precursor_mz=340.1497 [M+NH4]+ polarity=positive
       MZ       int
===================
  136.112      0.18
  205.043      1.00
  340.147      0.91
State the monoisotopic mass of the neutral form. 322.1154. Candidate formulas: C11H22F3O5P (+0.6 ppm), C14H13F3N6 (+1.5 ppm), C10H18F4N2O5 (+2.1 ppm), C21H16F2O (-3.3 ppm), C14H21F2O4P (+4.1 ppm); 29 CHNOPSFCl formulas within 5 ppm. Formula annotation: C14H13F3N6. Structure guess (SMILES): C(F)(F)(F)c1nnc2ccc(N(C)CCc3ccncc3)nn12. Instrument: Orbitrap ID-X. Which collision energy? NCE 20.
